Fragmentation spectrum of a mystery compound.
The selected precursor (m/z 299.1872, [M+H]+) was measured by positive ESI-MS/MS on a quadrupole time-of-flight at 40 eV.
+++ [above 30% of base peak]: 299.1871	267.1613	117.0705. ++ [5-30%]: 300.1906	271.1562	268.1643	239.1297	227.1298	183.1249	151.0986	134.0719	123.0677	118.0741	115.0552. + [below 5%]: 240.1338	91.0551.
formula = C17H22N4O
smiles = COC1CCN(c2nnc(C3CCc4ccccc43)n2C)C1
name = 3-(2,3-dihydro-1H-inden-1-yl)-5-[(3S)-3-methoxypyrrolidin-1-yl]-4-methyl-4H-1,2,4-triazole
